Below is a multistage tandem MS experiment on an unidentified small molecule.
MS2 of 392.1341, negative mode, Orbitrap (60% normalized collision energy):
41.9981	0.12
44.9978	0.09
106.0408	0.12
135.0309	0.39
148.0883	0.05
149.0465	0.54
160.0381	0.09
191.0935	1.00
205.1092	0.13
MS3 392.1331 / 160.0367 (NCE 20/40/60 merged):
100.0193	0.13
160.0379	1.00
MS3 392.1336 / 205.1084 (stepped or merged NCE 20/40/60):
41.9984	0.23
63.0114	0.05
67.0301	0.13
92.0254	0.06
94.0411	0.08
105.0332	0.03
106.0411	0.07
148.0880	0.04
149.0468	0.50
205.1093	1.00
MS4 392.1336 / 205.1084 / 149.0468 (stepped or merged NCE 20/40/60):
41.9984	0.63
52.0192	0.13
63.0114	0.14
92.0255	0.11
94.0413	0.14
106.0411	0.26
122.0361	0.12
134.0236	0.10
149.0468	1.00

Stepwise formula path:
C18H17F3N5O2-, minus C11H12N4O2 gives C7H5F3N-
{"adduct": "[M-H]-", "formula": "C18H18F3N5O2", "smiles": "CC(C)(C)n1ncc2c(=O)n(CC(=O)Nc3ccccc3C(F)(F)F)cnc21"}
